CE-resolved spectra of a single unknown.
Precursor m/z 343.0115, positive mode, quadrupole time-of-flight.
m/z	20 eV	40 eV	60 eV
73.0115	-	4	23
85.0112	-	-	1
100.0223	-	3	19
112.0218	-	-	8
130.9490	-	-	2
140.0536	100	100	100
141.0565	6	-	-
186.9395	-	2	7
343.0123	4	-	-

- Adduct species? [M+H]+
- Formula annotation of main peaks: 140.0536 C7H10NS+; 100.0223 C4H6NS+
- What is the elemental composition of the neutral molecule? C13H15BrN2O2S
- Annotated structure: Cc1cnc(C(C)(C)NC(=O)c2oc(Br)cc2C)s1
